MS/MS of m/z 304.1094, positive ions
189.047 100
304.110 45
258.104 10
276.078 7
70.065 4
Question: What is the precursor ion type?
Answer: [M+H]+
Question: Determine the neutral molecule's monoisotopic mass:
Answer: 303.1019
Question: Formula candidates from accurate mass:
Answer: C15H14FN3O3 (+0.7 ppm), C17H18ClNO2 (-1.6 ppm), C10H23ClNO5P (+6.2 ppm), C15H17N3O2S (-6.7 ppm), C11H20ClF2NO4 (-9.1 ppm); 47 CHNOPSFCl formulas within 10 ppm
Question: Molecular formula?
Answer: C15H14FN3O3
Question: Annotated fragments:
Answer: 276.078 C13H11FN3O3+, 258.104 C14H13FN3O+, 189.047 C10H6FN2O+, 70.065 C4H8N+
Question: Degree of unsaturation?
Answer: 10
Question: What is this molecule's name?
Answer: 1-[3-fluoro-4-(1H-pyrazol-1-yl)benzamido]cyclobutane-1-carboxylic acid
Question: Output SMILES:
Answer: O=C(NC1(C(=O)O)CCC1)c1ccc(-n2cccn2)c(F)c1
Question: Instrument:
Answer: Bruker timsTOF Pro 2
Question: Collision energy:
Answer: 20 eV
Question: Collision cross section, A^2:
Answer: 175.9
